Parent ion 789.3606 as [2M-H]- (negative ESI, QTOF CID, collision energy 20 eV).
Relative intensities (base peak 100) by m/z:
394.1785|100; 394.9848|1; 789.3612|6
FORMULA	C22H25N3O4
PRECURSOR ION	C44H49N6O8-
FRAGMENTS	394.1785 C22H24N3O4-
